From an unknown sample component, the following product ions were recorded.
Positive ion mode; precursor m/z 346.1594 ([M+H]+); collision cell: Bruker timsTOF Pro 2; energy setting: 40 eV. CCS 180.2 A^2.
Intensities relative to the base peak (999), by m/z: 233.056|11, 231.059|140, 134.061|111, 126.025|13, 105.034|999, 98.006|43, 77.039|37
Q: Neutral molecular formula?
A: C18H23N3O2S
Q: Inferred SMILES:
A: CN(Cc1csc(CNC(=O)c2ccccc2)n1)CC1CCOC1
